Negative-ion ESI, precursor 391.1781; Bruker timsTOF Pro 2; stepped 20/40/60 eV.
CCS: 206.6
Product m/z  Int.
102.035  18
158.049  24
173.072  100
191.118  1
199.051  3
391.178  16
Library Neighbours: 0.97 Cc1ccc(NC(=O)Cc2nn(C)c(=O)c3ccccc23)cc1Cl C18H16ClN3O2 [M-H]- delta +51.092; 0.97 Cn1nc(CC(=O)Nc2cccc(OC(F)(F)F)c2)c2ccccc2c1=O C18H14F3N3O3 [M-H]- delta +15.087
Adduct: [M-H]-
Formula: C22H24N4O3
Groups: amide, benzene ring
Name: N,N-diethyl-4-[2-(3-methyl-4-oxo-3,4-dihydrophthalazin-1-yl)acetamido]benzamide
Smiles: CCN(CC)C(=O)c1ccc(NC(=O)Cc2nn(C)c(=O)c3ccccc23)cc1
